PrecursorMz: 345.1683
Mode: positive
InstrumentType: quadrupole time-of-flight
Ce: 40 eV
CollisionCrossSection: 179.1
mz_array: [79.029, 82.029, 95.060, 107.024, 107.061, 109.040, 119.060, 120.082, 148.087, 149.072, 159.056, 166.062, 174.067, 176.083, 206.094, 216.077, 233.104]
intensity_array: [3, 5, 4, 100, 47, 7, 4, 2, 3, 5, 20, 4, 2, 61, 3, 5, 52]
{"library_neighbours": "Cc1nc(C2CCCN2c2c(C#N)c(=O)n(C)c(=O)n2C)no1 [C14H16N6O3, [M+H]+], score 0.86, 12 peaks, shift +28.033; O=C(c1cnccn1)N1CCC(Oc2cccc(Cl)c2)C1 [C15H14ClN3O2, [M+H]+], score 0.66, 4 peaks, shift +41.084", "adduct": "[M+H]+", "neutral_mass": "344.1597", "formula": "C16H20N6O3", "smiles": "CC(C)c1nc(C2CCCN2c2c(C#N)c(=O)n(C)c(=O)n2C)no1"}
